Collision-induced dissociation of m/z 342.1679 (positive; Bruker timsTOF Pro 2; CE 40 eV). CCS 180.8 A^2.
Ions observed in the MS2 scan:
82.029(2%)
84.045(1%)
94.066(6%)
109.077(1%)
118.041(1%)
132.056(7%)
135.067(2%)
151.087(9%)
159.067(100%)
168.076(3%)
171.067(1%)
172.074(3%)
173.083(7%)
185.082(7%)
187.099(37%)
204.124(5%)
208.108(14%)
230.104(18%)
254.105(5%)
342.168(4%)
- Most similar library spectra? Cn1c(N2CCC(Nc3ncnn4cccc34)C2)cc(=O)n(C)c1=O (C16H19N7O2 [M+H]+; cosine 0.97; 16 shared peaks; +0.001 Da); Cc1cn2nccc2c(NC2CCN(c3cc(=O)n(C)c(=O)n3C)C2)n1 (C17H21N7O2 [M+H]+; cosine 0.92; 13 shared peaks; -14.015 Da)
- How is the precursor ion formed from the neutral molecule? [M+H]+
- Molecule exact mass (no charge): 341.1600
- MolecularFormula: C16H19N7O2
- Calc. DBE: 11
- Give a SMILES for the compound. Cn1c(N2CCC(Nc3nccn4nccc34)C2)cc(=O)n(C)c1=O
